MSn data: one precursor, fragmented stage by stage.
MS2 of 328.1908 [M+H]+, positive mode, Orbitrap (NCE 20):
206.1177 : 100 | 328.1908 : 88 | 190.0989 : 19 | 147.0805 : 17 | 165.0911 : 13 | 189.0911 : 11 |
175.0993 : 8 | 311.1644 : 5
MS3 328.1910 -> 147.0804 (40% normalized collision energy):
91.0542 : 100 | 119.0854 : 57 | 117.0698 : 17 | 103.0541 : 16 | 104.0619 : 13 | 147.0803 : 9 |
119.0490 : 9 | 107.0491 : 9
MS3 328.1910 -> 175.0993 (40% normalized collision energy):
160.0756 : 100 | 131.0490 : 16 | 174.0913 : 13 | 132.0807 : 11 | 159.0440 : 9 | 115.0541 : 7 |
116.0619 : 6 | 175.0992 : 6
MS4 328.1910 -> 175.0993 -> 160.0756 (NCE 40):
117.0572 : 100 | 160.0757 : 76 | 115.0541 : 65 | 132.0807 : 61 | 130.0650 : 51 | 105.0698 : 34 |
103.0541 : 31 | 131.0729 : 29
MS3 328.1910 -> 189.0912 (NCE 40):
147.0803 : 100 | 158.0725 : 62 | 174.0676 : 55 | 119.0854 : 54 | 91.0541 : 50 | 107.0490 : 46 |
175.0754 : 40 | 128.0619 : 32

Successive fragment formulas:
C20H26NO3+ -(C10H15NO2)-> C10H11O+
C20H26NO3+ -(C9H13O2)-> C11H13NO+ -(CH3)-> C10H10NO+
C20H26NO3+ -(C8H13NO)-> C12H13O2+
{"formula": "C20H25NO3", "smiles": "CCc1ccc(OCC2NCCc3cc(OC)c(OC)cc32)cc1"}
